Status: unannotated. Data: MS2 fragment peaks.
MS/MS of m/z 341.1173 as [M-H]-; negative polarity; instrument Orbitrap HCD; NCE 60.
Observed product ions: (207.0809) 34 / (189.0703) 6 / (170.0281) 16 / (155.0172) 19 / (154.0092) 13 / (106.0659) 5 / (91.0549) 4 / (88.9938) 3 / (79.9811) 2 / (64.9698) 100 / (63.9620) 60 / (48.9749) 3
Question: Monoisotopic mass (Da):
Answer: 342.1249
Question: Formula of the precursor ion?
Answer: C15H21N2O5S-
Question: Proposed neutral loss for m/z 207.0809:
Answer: C8H6O2
Question: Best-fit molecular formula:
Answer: C15H22N2O5S
Question: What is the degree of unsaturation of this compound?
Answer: 6
Question: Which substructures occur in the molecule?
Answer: carboxylic acid; tertiary amine; sulfonamide; benzene ring
Question: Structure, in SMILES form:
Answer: O=S(=O)(NCCN1CCCOCC1)c1ccc(C(=O)O)cc1C
